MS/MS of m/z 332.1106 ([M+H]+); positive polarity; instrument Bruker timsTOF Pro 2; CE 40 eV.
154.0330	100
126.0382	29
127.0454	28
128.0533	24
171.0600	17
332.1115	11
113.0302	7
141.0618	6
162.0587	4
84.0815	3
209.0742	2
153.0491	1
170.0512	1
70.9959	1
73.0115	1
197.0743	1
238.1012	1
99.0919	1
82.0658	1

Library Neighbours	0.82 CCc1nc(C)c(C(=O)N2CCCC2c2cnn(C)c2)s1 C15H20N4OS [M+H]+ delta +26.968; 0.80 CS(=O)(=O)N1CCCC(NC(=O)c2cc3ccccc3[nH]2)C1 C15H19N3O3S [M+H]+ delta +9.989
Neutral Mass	331.1024
Candidate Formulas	C15H16F3NO4 (+0.5 ppm), C13H21N3O3S2 (+2.7 ppm), C9H17F3N5O3P (+3.7 ppm), C13H24ClF2NS2 (+8.0 ppm), C13H14ClN9 (-8.3 ppm); 62 CHNOPSFCl formulas within 10 ppm
Formula	C13H21N3O3S2
Precursor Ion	C13H22N3O3S2+
Fragments	154.0330 C7H8NOS+; 127.0454 C6H9NS+; 126.0382 C6H8NS+
Diagnostic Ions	84.0815 = tetrahydropyridinium (piperidine type)
Smiles	CCc1nc(C)c(C(=O)NC2CCCN(S(C)(=O)=O)C2)s1
